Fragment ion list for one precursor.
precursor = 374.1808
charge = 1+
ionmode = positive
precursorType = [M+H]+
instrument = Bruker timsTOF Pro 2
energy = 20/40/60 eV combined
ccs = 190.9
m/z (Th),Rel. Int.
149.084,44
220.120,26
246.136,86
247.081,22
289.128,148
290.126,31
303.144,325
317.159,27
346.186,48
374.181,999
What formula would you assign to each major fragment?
346.186 C15H23F3N5O+; 303.144 C13H18F3N4O+; 289.128 C12H16F3N4O+
Which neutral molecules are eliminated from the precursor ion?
CO (carbon monoxide) to 346.186
Determine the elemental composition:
C16H22F3N5O2
Sum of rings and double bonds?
7
Suggested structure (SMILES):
CN1CCN(c2cc(N3CC(C(F)(F)F)OC(C)(C)C3)ncn2)CC1=O
